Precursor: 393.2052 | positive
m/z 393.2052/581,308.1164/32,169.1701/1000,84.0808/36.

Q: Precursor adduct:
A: [M+H]+
Q: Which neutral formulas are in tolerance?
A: C20H29ClN4O2 (+0.1 ppm), C17H32N2O6S (-0.5 ppm), C16H22F2N10 (-4.5 ppm); 42 CHNOPSFCl formulas within 5 ppm
Q: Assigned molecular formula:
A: C20H29ClN4O2
Q: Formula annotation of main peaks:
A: 308.1164 C15H19ClN3O2+; 169.1701 C10H21N2+; 84.0808 C5H10N+
Q: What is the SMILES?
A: O=C(NCCNC(=O)N1CCCC1CN1CCCCC1)c1ccccc1Cl
Q: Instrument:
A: Orbitrap ID-X
Q: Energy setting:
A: 20% (normalized)
